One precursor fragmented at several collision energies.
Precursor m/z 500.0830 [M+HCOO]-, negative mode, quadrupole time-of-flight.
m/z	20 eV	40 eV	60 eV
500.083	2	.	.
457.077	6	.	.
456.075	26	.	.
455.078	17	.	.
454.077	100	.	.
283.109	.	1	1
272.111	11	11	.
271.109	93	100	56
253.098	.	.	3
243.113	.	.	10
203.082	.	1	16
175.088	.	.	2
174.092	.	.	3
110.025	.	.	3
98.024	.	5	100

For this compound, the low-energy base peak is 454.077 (C22H21BrN3O3-) and the high-energy base peak is 98.024 (C4H4NO2-).
{"fragments": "454.077 C22H21BrN3O3-; 271.109 C15H15N2O3-; 203.082 C11H11N2O2-; 98.024 C4H4NO2-", "formula": "C22H22BrN3O3", "smiles": "O=C(NCc1cccc(NC(=O)C2CC2)c1)C1CC(=O)N(c2ccc(Br)cc2)C1"}
